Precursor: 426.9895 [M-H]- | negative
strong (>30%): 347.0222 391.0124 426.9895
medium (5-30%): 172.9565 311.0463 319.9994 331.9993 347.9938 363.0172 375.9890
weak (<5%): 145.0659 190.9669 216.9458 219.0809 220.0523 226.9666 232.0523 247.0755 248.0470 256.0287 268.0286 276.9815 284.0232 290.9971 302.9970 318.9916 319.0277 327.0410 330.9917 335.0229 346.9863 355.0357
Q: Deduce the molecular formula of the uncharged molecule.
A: C19H15Cl3O5
Q: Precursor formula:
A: C19H14Cl3O5-
Q: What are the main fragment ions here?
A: 391.0124 C19H13Cl2O5-; 363.0172 C18H13Cl2O4-; 347.0222 C18H13Cl2O3-
Q: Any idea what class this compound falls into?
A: Phenylpropanoids and polyketides > Depsides and depsidones
Q: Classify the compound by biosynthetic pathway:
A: Polyketides / Aromatic polyketides
Q: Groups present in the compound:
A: lactone, phenol, benzene ring, aryl chloride
Q: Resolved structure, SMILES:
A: CC=C(C)c1c(Cl)c(O)c(C)c2c1Oc1c(Cl)c(O)c(Cl)c(C)c1C(=O)O2
Q: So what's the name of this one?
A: Ustin
Q: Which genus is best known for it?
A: Aspergillus
Q: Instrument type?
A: Orbitrap ID-X, MSn scans merged into one pseudo-MS2
Q: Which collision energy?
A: NCE 20/30/40/60 merged
